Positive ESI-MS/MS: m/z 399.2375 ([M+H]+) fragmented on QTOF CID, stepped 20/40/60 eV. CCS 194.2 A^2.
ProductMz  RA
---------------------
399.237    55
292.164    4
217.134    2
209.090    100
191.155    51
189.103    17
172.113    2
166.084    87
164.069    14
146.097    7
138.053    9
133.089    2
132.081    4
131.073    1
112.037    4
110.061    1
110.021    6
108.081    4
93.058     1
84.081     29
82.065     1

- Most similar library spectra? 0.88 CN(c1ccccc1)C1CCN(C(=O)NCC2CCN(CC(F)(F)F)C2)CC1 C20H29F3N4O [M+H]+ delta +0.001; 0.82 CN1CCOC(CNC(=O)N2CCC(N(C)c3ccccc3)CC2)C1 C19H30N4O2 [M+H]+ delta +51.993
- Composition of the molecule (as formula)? C20H29F3N4O
- Precursor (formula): C20H30F3N4O+
- Elucidated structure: CN(c1ccccc1)C1CCN(C(=O)NC2CCN(CC(F)(F)F)CC2)CC1
